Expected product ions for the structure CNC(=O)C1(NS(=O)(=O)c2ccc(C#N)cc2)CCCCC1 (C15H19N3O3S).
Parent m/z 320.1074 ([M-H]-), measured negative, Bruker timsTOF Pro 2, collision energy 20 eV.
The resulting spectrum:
# Tall [> 30 %]
256.1459,320.1081 [C15H18N3O3S-]
# Medium [5–30 %]
102.0354 [C7H4N-],117.0466,197.1090
# Short [≤ 5 %]
131.0618,181.0091 [C7H5N2O2S-],199.1238,225.1041
Ion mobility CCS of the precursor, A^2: 173.2
